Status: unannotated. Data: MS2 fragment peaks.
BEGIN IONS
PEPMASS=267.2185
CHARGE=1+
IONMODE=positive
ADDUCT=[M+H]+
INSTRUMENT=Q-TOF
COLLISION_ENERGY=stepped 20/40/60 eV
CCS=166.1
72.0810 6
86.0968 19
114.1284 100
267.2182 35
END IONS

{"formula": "C14H26N4O", "smiles": "CCCN(CCC)CC(=O)Nc1c(C)nn(C)c1C"}
